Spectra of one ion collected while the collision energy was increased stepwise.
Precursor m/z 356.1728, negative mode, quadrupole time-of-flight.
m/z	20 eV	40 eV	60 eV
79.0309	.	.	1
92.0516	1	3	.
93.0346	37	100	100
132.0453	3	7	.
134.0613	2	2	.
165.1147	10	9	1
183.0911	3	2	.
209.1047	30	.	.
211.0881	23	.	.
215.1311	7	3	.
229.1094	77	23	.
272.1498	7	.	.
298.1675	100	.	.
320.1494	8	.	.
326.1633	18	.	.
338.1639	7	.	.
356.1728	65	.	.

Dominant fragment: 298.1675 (C16H20N5O-) at low energy, 93.0346 (C6H5O-) at high energy.
1. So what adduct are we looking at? [M-H]-
2. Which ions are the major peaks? 326.1633 C17H20N5O2-; 298.1675 C16H20N5O-; 165.1147 C8H13N4-; 93.0346 C6H5O-
3. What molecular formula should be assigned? C18H23N5O3
4. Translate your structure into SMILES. Cn1cc(N2CCN(C(=O)CNC(=O)COc3ccccc3)CC2)cn1
5. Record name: N-{2-[4-(1-methyl-1H-pyrazol-4-yl)piperazin-1-yl]-2-oxoethyl}-2-phenoxyacetamide
